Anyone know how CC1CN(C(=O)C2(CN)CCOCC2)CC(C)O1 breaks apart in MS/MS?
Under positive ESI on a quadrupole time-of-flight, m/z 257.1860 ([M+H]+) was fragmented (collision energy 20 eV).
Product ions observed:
85.0648	3
97.0649	5
98.0965	10
113.0599	4
114.0915	7
116.1072	100
142.0865	3
240.1600	12
257.1868	11
